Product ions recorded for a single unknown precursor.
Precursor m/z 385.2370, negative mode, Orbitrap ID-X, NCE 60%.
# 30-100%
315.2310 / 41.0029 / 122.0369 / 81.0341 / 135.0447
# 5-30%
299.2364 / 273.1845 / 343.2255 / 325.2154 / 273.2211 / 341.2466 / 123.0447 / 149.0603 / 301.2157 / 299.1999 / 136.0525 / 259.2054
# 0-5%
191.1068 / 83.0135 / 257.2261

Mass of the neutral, [M-H]- basis: 385.2370 + 1.0073 = 386.2443 Da
Candidates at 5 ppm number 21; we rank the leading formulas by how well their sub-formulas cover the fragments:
C17H31FN6O3 +0.3 ppm, 100%
C18H35N4O3P -1.0 ppm, 100%
C24H34O4 -3.7 ppm, 100%
C20H30N6O2 +3.2 ppm, 97%
C19H35ClN4O2 -1.5 ppm, 96%
Candidate C24H34O4 preferred (-3.7 ppm, RDBE 8); candidates such as C17H31FN6O3 achieve the same coverage only with more heteroatom kinds.
Top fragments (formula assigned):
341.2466 C23H33O2-, loss of CO2
135.0447 C8H7O2-, loss of C16H26O2
123.0447 C7H7O2-, loss of C17H26O2
122.0369 C7H6O2-, loss of C17H27O2
81.0341 C5H5O-, loss of C19H28O3
Correct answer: Oc1cc(O)cc(CCCCCCCCCCCCc2cc(O)cc(O)c2)c1 with formula C24H34O4
Which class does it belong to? Phenols / Benzenediols
